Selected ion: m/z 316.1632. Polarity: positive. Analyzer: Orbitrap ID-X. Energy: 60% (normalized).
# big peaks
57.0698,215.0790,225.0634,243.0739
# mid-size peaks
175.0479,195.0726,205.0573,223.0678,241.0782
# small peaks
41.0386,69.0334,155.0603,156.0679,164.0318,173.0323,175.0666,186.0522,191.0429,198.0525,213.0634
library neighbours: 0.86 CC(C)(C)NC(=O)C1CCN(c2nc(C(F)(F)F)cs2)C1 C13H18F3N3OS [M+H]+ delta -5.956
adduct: [M+H]+
formula: C15H20F3N3O
diagnostic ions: 57.0698 = butyl cation
rdbe: 6
smiles: c1(C(F)(F)F)cccc(N2CCC(C(=O)NC(C)(C)C)C2)n1
